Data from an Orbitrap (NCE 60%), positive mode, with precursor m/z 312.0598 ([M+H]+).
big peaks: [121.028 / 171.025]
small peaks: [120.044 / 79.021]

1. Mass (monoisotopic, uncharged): 311.0525
2. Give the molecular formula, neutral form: C15H12ClF2NO2
3. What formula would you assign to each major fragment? 171.025 C8H5F2O2+; 121.028 C7H5O2+; 120.044 C7H6NO+
4. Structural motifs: amide, benzene ring, aryl chloride
5. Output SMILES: FC(F)Oc1ccc(C(=O)Nc2cc(Cl)ccc2C)cc1
6. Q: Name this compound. N-(5-chloro-2-methylphenyl)-4-(difluoromethoxy)benzamide
